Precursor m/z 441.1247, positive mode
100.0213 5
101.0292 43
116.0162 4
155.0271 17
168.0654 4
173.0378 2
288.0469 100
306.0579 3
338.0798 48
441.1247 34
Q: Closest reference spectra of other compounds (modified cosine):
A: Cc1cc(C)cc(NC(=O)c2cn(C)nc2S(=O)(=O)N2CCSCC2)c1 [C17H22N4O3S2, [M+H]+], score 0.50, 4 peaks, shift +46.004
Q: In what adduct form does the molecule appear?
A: [M+H]+
Q: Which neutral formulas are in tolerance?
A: C17H28O9S2 (-0.1 ppm), C15H28ClF2O8P (-0.9 ppm), C16H15F3N8O4 (+1.3 ppm), C18H24N4O5S2 (-3.2 ppm), C12H23F3N4O8S (-3.3 ppm); 151 CHNOPSFCl formulas within 5 ppm
Q: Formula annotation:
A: C18H24N4O5S2
Q: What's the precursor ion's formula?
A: C18H25N4O5S2+
Q: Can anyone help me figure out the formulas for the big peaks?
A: 338.0798 C14H16N3O5S+; 288.0469 C10H14N3O3S2+; 101.0292 C4H7NS+
Q: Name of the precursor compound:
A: N-(3,5-DIMETHOXYPHENYL)-1-ETHYL-3-(THIOMORPHOLINE-4-SULFONYL)-1H-PYRAZOLE-4-CARBOXAMIDE
Q: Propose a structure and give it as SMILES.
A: CCn1cc(C(=O)Nc2cc(OC)cc(OC)c2)c(S(=O)(=O)N2CCSCC2)n1
Q: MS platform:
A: Orbitrap ID-X
Q: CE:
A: NCE 20%
